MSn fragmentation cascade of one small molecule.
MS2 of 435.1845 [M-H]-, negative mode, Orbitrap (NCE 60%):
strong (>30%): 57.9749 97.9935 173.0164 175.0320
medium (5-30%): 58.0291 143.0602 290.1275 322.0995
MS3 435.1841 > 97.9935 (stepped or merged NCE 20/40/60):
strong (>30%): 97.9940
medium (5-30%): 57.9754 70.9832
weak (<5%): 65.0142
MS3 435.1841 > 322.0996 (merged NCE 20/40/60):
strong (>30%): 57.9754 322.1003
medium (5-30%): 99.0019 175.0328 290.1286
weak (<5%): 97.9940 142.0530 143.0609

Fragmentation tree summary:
C24H27N4O2S- -(C21H25N2O2)-> C3H2N2S-
- What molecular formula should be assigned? C24H28N4O2S
- Translate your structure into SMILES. C(=O)(CSc1nccn1-c1ccc(C(=O)NCc2ccc(C)cc2)cc1)NC(C)(C)C
